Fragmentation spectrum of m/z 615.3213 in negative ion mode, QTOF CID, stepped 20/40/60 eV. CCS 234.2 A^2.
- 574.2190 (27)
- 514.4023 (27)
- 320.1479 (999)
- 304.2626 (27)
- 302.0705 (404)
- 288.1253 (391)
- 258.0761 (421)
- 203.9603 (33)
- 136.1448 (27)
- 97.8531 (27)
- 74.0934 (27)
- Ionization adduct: [2M-H]-
- Proposed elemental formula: C18H20N4O
